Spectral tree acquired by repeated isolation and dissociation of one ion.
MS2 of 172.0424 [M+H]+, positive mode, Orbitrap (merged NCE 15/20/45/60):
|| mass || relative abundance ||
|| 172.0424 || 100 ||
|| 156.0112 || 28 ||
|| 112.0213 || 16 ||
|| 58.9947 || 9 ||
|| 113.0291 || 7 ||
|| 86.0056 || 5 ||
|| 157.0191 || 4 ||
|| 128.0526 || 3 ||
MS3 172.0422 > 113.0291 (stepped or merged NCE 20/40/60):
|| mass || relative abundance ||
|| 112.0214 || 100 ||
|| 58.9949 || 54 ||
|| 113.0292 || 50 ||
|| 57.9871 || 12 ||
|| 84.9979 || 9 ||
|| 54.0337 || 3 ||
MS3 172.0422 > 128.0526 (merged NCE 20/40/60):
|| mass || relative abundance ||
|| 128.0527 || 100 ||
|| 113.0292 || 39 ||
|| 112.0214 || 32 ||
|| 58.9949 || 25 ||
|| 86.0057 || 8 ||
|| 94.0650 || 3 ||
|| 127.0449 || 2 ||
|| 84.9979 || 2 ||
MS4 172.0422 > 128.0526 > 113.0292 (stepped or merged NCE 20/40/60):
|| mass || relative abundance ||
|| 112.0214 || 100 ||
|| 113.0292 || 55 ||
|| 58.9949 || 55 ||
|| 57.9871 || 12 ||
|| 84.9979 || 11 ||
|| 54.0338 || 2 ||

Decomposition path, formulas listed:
C7H10NO2S+ -(C2H3O2)-> C5H7NS+
C7H10NO2S+ -(CO2)-> C6H10NS+ -(CH3)-> C5H7NS+
1. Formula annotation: C7H9NO2S
2. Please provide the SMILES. CC(C)c1ncc(C(=O)O)s1
